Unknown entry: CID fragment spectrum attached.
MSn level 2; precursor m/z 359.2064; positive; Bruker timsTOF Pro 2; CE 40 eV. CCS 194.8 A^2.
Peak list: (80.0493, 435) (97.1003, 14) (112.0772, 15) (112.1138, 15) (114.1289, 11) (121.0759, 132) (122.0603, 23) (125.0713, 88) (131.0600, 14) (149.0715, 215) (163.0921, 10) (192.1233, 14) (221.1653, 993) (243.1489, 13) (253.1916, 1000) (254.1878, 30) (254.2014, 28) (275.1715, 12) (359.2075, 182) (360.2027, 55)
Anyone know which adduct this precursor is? [M+Na]+
Molecular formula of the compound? C17H28N4O3
Which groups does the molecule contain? amide; methoxy; tertiary amine; pyrrolidine
SMILES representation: COC1CC(c2nnc(C)o2)N(CC(=O)NCC2CCCCC2)C1
